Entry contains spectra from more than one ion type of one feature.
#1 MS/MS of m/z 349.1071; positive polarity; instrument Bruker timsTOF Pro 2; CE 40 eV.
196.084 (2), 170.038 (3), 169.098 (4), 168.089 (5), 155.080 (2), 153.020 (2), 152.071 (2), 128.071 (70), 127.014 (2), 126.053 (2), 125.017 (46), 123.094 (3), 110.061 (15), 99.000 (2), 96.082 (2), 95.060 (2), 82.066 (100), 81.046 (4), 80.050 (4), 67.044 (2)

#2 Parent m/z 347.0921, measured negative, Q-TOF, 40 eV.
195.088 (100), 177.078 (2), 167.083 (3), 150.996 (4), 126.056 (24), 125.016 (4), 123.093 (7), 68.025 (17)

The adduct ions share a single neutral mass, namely 348.0998 from 349.1071 as [M+H]+, 348.0994 from 347.0921 as [M-H]-.
FORMULA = C16H17ClN4O3
FRAGMENTS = from the [M+H]+ precursor, 128.071 C6H10NO2+; 125.017 C7H6Cl+; 110.061 C6H8NO+; 82.066 C5H8N+; 81.046 C4H5N2+
SMILES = c1cnnn1C1CC(C(=O)O)CC1NC(=O)Cc1ccc(Cl)cc1
